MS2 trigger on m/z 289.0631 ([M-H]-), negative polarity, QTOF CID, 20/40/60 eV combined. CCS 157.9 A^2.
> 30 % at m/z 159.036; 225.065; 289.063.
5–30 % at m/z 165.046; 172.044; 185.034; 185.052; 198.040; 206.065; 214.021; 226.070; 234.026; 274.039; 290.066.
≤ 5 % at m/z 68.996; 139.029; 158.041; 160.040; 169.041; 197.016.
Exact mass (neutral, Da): 290.0701. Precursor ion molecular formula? C12H12F3N2OS-. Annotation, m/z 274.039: C11H9F3N2OS-. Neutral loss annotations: CH3 (a methyl radical) to 274.039. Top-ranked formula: C12H13F3N2OS. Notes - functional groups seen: aniline nitrogen; nitrile; benzene ring; trifluoromethyl. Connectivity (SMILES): CS(=O)CCCNc1ccc(C(F)(F)F)c(C#N)c1. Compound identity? 5-[(3-methanesulfinylpropyl)amino]-2-(trifluoromethyl)benzonitrile.
